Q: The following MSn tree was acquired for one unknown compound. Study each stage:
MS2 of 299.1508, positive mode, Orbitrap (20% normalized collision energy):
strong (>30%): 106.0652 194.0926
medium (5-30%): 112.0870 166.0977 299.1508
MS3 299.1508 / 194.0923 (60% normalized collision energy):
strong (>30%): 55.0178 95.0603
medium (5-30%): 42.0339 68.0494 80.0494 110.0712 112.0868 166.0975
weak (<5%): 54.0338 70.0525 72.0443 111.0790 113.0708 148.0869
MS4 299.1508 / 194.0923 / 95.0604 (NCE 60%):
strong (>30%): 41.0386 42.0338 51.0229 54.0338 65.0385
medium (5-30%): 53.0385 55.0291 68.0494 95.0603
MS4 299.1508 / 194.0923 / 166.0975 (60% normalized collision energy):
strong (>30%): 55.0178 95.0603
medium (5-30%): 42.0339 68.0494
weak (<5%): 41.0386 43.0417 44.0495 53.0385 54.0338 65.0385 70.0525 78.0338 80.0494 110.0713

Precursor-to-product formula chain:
C16H19N4O2+, minus C7H7N gives C9H12N3O2+, minus C4H5NO2 gives C5H7N2+
C16H19N4O2+, minus C7H7N gives C9H12N3O2+, minus CO gives C8H12N3O+
Adduct: [M+H]+
Formula: C16H18N4O2
Smiles: Cc1n[nH]c(C)c1NC(=O)C1CC(=O)N(c2ccccc2)C1
